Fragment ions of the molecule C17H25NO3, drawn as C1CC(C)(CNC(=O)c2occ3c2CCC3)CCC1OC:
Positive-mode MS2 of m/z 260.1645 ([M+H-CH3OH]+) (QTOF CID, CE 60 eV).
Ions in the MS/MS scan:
weak [up to 5%]: 107.0506 [C7H7O+] | medium [5 to 30%]: 79.0550 [C6H7+],81.0713 [C6H9+] | strong [over 30%]: 77.0393 [C6H5+],135.0448 [C8H7O2+]
CCS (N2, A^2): 174.9
